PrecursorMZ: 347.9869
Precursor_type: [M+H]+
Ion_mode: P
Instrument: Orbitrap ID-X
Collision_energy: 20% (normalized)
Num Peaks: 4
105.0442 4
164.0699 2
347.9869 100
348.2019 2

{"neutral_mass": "346.9799", "formula": "C14H7Cl2N5S", "precursor_ion": "C14H8Cl2N5S+", "smiles": "Clc1ccc(-c2nn3c(-c4ccncc4)nnc3s2)c(Cl)c1", "name": "6-(2,4-dichlorophenyl)-3-(4-pyridinyl)[1,2,4]triazolo[3,4-b][1,3,4]thiadiazole"}
